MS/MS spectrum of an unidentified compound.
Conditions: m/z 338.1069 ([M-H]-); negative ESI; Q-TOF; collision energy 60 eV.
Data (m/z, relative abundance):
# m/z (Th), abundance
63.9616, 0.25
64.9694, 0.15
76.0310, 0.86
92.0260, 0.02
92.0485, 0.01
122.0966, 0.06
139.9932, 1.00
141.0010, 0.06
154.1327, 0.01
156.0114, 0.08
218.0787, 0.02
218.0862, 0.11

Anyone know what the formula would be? C16H21NO5S
Structure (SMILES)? O=C(O)c1ccc(S(=O)(=O)NC(C2CC2)C2CCCCO2)cc1
